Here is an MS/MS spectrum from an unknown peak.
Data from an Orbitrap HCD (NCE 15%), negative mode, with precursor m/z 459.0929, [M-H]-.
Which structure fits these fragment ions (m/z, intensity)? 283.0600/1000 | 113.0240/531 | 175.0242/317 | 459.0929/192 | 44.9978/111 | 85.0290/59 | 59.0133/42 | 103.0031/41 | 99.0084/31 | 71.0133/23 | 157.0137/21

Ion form [M-H]-; neutral M computed as 459.0929 + 1.0073 = 460.1002.
Searched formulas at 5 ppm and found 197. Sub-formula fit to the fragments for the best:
C18H24F4O5S2 +0.1 ppm, 100%
C20H22F2O8S -0.4 ppm, 100%
C16H13FN10O6 -0.4 ppm, 100%
C14H24N2O13S +0.6 ppm, 100%
C22H20O11 -0.8 ppm, 100%
Result: C22H20O11 (-0.8 ppm, RDBE 13). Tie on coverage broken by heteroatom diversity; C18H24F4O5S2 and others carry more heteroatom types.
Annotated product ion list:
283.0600 C16H11O5-, loss of an anhydro-hexuronic acid (C6H8O6)
175.0242 C6H7O6-, loss of C16H12O5; glucuronate minus water
113.0240 C5H5O3-, loss of C17H14O8; hexuronic-acid or hexose ring fragment
103.0031 C3H3O4-, loss of C19H16O7
99.0084 C4H3O3-, loss of C18H16O8
85.0290 C4H5O2-, loss of C18H14O9
59.0133 C2H3O2-, loss of C20H16O9; acetate or sugar cross-ring ion
44.9978 CHO2-, loss of C21H18O9
Final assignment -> oroxylin A glucuronide, C22H20O11, COc1c(OC2OC(C(=O)O)C(O)C(O)C2O)cc2oc(-c3ccccc3)cc(=O)c2c1O
Biosynthetic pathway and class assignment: Shikimates and Phenylpropanoids > Flavonoids
Which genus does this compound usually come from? Scutellaria
